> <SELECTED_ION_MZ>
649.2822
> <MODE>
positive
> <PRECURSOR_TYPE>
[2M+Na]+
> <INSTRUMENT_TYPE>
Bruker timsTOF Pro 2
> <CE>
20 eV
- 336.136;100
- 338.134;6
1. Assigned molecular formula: C14H23N3O3S
2. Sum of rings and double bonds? 5
